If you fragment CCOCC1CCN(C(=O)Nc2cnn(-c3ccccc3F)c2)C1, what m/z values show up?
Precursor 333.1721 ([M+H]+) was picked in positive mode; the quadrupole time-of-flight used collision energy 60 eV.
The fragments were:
1) 204.058 = 112 "C10H7FN3O+"
2) 184.050 = 62 "C10H6N3O+"
3) 161.052 = 131 "C9H6FN2+"
4) 149.051 = 333
5) 134.040 = 59
6) 129.046 = 183
7) 122.041 = 999
8) 102.034 = 122 "C7H4N+"
9) 95.030 = 217 "C6H4F+"
10) 84.082 = 924 "C5H10N+"
11) 82.066 = 159 "C5H8N+"
12) 67.055 = 59 "C5H7+"
Ion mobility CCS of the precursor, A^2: 184.2
